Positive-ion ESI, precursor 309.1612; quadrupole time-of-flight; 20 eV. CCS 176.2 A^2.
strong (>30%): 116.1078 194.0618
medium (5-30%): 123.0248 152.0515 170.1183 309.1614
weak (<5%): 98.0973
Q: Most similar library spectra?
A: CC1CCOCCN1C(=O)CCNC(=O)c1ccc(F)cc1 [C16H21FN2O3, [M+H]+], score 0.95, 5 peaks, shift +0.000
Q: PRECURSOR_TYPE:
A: [M+H]+
Q: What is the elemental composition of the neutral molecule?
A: C16H21FN2O3
Q: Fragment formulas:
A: 194.0618 C10H9FNO2+; 170.1183 C9H16NO2+; 152.0515 C8H7FNO+; 123.0248 C7H4FO+; 116.1078 C6H14NO+; 98.0973 C6H12N+
Q: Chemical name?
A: N-[3-(2,6-dimethylmorpholin-4-yl)-3-oxopropyl]-4-fluorobenzamide
Q: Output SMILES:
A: N(CCC(=O)N1CC(C)OC(C)C1)C(=O)c1ccc(F)cc1
